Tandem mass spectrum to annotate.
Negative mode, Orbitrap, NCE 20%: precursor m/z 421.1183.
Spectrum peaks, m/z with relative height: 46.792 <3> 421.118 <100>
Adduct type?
[M-H]-
Mass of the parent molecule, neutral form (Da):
422.1258
Annotated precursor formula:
C21H18ClN6O2-
Based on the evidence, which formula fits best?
C21H19ClN6O2
Unsaturation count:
15
List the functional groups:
amide, benzene ring, pyrazole, pyrimidine, aryl chloride
Annotated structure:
c1c(-c2ccccc2)[nH]n2c(=O)c3c(nc12)CN(C(=O)c1nn(CC)cc1Cl)CC3
